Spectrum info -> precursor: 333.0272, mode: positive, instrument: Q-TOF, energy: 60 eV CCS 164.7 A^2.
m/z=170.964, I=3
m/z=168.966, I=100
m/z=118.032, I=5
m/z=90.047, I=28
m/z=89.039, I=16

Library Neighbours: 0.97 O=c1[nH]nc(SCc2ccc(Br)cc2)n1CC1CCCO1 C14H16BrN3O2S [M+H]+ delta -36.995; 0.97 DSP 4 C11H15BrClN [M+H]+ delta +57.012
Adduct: [M+H]+
Formula: C12H17BrN2O2S
Precursor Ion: C12H18BrN2O2S+
Fragments: 168.966 C7H6Br+, 118.032 C4H8NOS+, 90.047 C7H6+, 89.039 C7H5+
Groups: primary amine; sulfonamide; benzene ring; pyrrolidine; aryl bromide
Smiles: NCC1CCCN1S(=O)(=O)Cc1ccc(Br)cc1
Name: 1-{1-[(4-bromophenyl)methanesulfonyl]pyrrolidin-2-yl}methanamine
